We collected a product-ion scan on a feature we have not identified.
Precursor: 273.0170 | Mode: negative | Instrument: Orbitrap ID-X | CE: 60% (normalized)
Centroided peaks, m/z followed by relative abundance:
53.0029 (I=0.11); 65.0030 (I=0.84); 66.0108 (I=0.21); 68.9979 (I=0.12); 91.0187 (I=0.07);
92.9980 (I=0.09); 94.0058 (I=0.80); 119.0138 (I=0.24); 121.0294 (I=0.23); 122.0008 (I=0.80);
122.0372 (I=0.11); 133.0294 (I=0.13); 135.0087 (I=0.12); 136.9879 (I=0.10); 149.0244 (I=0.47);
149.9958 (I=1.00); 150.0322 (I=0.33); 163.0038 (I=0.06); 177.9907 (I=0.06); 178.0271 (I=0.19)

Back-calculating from [M-H]-, 273.0170 + 1.0073 yields a neutral mass of 274.0243 Da.
Accurate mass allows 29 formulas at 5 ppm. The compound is C11H11ClO6 (-0.5 ppm, 6 rings plus double bonds).
Assign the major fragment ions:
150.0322 C8H6O3-, loss of C3H4ClO3
149.9958 C7H2O4-, loss of C4H8ClO2
149.0244 C8H5O3-, loss of C3H5ClO3
122.0008 C6H2O3-, loss of C5H8ClO3
121.0294 C7H5O2-, loss of C4H5ClO4
119.0138 C7H3O2-, loss of C4H7ClO4
65.0030 C4HO-, loss of C7H9ClO5
All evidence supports C11H11ClO6 with the connectivity COc1c(O)c(Cl)c2c(c1O)C(=O)OC(C)C2O.
Class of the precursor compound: Benzoic acids and derivatives
